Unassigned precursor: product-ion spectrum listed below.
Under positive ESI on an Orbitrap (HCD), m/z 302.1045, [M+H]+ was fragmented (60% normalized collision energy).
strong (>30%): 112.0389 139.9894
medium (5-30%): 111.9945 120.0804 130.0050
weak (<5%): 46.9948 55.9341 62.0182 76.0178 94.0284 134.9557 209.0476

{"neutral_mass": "301.0982", "precursor_ion": "C16H17ClN3O+", "fragments": "139.9894 C6H3ClNO+; 120.0804 C8H10N+; 111.9945 C5H3ClN+", "formula": "C16H16ClN3O", "rdbe": "10", "groups": "amide; aniline nitrogen; benzene ring; pyridine; piperazine; aryl chloride", "smiles": "O=C(c1cccnc1Cl)N1CCN(c2ccccc2)CC1", "name": "1-(2-CHLORONICOTINOYL)-4-PHENYLPIPERAZINE"}
